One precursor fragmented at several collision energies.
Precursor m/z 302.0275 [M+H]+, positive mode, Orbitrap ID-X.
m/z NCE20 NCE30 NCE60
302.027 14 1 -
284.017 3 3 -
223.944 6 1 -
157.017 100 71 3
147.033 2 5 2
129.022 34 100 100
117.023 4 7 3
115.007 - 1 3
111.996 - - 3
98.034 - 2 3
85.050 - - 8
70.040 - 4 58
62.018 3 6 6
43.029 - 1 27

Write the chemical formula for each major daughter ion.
157.017 C4H5N4OS+, 70.040 C2H4N3+
State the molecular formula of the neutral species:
C10H9ClFN5OS
Output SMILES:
Nc1nc(SCC(=O)Nc2ccc(F)c(Cl)c2)n[nH]1
